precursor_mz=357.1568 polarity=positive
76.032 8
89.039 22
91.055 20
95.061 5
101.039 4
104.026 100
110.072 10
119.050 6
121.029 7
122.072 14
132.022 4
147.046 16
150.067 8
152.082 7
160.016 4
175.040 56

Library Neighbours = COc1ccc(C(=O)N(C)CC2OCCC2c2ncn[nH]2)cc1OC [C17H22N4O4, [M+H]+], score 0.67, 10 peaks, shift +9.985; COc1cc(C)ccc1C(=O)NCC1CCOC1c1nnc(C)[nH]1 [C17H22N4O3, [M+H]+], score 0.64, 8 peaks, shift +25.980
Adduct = [M+H]+
Candidate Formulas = C16H25FN4S2 (-2.6 ppm), C14H28O8S (-2.7 ppm), C18H20N4O4 (+3.0 ppm), C9H19F3N10S (+7.9 ppm); 70 CHNOPSFCl formulas within 10 ppm
Formula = C18H20N4O4
Smiles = c1cccc2c(OC)c(C(=O)N(C)CC3OCCC3c3ncn[nH]3)oc12
Instrument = Bruker timsTOF Pro 2
Collision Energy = 60 eV
Ccs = 183.6
